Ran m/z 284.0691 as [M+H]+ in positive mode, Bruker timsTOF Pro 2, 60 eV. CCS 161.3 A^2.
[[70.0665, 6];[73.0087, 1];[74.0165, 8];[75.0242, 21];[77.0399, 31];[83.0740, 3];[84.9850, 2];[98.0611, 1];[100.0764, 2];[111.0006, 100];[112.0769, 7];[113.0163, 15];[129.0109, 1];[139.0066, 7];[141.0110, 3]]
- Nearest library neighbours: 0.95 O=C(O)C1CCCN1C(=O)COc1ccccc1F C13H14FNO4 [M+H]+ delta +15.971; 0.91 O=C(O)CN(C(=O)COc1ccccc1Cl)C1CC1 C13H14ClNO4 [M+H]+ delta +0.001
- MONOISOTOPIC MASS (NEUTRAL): 283.0611
- Molecular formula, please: C13H14ClNO4
- Enter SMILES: c1(Cl)ccccc1OCC(=O)N1CCCC1C(=O)O
